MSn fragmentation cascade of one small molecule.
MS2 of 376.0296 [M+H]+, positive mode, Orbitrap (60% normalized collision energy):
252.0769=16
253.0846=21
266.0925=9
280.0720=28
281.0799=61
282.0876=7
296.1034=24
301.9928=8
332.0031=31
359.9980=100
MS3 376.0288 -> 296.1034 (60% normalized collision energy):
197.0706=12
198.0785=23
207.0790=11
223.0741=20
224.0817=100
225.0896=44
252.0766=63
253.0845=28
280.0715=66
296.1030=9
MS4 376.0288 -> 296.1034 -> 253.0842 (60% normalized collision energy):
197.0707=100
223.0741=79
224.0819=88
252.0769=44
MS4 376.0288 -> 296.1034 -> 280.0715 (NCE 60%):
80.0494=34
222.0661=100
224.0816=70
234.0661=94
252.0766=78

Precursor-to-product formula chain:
C16H15BrN3O3+ -(BrH)-> C16H14N3O3+ -(C2H3O)-> C14H11N3O2+
C16H15BrN3O3+ -(BrH)-> C16H14N3O3+ -(CH4)-> C15H10N3O3+
FORMULA	C16H14BrN3O3
CLASS	Organoheterocyclic compounds > Diazanaphthalenes > Benzodiazines
SMILES	COc1cc2ncnc(Nc3ccc(O)c(Br)c3)c2cc1OC
NAME	WHI-P154
